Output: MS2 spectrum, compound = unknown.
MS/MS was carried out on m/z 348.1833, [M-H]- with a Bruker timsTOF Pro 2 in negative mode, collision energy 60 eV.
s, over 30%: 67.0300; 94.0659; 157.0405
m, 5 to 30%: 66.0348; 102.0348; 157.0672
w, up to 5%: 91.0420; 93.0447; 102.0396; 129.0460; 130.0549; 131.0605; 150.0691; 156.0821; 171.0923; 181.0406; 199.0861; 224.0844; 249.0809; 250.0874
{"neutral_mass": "349.1903", "precursor_ion": "C20H22N5O-", "fragments": "199.0861 C12H11N2O-, 171.0923 C11H11N2-, 129.0460 C8H5N2-, 102.0348 C7H4N-, 94.0659 C6H8N-, 67.0300 C3H3N2-", "formula": "C20H23N5O", "rdbe": "12", "groups": "amide, benzene ring, pyrazole", "smiles": "CC(C)c1c(NC(=O)c2ccnn2C2CCC2)cnn1-c1ccccc1"}
